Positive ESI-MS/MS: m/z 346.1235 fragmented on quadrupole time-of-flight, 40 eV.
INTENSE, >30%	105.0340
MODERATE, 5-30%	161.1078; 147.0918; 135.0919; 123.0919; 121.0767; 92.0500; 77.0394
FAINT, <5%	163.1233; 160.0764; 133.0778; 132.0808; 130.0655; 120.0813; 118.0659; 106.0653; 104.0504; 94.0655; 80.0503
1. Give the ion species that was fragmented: [M+H]+
2. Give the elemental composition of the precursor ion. C17H20N3O3S+
3. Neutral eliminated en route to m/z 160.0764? C7H10N2O2S
4. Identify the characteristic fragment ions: 105.0340 = benzoyl; 77.0394 = phenyl
5. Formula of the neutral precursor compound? C17H19N3O3S
6. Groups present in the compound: amide; sulfonamide; benzene ring; pyridine
7. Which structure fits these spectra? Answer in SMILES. C1C(S(=O)(=O)N(C)Cc2ccccn2)CN1C(=O)c1ccccc1
8. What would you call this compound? 1-benzoyl-N-methyl-N-[(pyridin-2-yl)methyl]azetidine-3-sulfonamide
